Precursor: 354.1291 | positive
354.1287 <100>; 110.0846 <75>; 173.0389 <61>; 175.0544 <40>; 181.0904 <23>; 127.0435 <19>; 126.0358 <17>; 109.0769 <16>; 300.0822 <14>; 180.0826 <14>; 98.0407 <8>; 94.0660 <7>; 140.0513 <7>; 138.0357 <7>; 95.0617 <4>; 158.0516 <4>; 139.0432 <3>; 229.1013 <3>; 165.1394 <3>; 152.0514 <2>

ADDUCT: [M+H]+
FORMULA: C16H20FN3O3S
SMILES: Cc1nn(C)c(C)c1S(=O)(=O)Nc1cc(F)ccc1OCC1CC1
NAME: N-[2-(cyclopropylmethoxy)-5-fluorophenyl]-1,3,5-trimethyl-1H-pyrazole-4-sulfonamide
INSTRUMENT: Bruker timsTOF Pro 2
COLLISION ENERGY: stepped 20/40/60 eV
CCS: 178.0
